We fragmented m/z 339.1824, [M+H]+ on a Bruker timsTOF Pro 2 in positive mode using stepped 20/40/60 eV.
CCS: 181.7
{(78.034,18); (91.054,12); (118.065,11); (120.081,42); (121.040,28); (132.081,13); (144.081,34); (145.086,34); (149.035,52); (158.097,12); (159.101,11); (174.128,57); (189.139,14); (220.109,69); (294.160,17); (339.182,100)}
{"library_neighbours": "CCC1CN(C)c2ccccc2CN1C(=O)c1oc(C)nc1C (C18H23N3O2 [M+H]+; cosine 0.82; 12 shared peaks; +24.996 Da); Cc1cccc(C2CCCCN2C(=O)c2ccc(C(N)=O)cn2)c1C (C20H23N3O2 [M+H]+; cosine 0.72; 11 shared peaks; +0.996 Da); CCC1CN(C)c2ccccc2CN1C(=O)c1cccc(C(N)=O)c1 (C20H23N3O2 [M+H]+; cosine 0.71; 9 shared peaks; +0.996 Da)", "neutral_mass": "338.1743", "candidate_formulas": "C14H25F3N4S (-0.2 ppm), C19H22N4O2 (+2.5 ppm), C13H27ClN4O4 (+9.0 ppm); 38 CHNOPSFCl formulas within 10 ppm", "formula": "C19H22N4O2", "precursor_ion": "C19H23N4O2+", "fragments": "220.109 C11H14N3O2+; 174.128 C12H16N+; 149.035 C7H5N2O2+", "diagnostic_ions": "91.054 = benzyl/tropylium", "smiles": "c1ccc2c(c1)N(C)CC(CC)N(C(=O)c1ccc(C(N)=O)nc1)C2"}
